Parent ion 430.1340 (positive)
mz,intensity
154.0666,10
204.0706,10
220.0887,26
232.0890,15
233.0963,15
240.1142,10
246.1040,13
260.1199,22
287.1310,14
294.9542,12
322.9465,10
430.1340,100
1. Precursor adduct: [M+H]+
2. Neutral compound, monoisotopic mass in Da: 429.1271
3. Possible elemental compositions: C20H20FN5O3S (-0.9 ppm), C21H13F2N9 (+1.2 ppm), C13H23F4NO10 (+2.1 ppm), C21H21FN3O4P (+3.2 ppm), C16H29Cl2F4NOS (-3.7 ppm); 100 CHNOPSFCl formulas within 5 ppm
4. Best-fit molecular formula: C20H20FN5O3S
5. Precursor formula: C20H21FN5O3S+
6. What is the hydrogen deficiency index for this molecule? 13
7. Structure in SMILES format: n1cccc(S(=O)(=O)N2CCN(c3ncnc(-c4ccc(OC)cc4)c3F)CC2)c1
8. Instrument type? Orbitrap ID-X
9. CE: NCE 20/45/60 merged
